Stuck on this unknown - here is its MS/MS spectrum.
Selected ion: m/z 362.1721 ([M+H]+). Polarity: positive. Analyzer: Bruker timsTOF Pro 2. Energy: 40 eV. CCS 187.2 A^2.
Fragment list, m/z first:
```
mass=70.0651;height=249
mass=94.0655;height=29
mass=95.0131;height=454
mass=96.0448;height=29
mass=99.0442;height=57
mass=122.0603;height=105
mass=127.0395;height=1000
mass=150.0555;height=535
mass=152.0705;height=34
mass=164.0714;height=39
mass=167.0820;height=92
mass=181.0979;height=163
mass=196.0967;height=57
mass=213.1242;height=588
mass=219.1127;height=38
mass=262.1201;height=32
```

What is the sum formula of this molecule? C18H23N3O5
Which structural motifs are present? ester; amide; methoxy; pyrrolidine
Tentative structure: COC(=O)C1(C(=O)NC2CCN(C(=O)c3conc3C3CCC3)C2)CC1
